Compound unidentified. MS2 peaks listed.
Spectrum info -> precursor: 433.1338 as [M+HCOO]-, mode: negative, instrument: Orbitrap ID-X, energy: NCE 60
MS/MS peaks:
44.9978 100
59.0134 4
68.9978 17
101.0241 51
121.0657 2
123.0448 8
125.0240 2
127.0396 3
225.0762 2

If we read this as [M+HCOO]-, the neutral should be 433.1338 - 44.9982 = 388.1356 Da.
Of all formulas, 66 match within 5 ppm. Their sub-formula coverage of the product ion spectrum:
C14H16N10O4 0.0 ppm, 100%
C21H24O5S +3.0 ppm, 100%
C17H24O10 -3.5 ppm, 100%
Rather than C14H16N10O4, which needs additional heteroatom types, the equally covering C17H24O10 is selected (-3.5 ppm, RDBE 6).
Formulas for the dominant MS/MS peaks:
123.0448 C7H7O2-, loss of C11H18O10
101.0241 C4H5O3-, loss of C14H20O9
68.9978 C3HO2-, loss of C15H24O10
59.0134 C2H3O2-, loss of C16H22O10; acetate or sugar cross-ring ion
44.9978 CHO2-, loss of C17H24O10
The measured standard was 7-Ketologanin (C17H24O10), SMILES COC(=O)C1=COC(OC2OC(CO)C(O)C(O)C2O)C2C(C)C(=O)CC12.
Chemical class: Terpene glycosides
Organisms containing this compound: Lonicera caerulea, Lonicera tatarica
